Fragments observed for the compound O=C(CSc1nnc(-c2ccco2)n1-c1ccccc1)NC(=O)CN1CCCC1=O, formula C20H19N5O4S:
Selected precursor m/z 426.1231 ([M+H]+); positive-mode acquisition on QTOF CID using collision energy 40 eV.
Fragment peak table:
98.060 (31, C5H8NO+), 121.040 (45, C6H5N2O+), 125.071 (13, C6H9N2O+), 149.035 (39, C7H5N2O2+), 242.039 (27, C12H8N3OS+), 244.052 (18), 256.054 (17, C13H10N3OS+), 284.049 (100, C14H10N3O2S+)
Collision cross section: 193.9
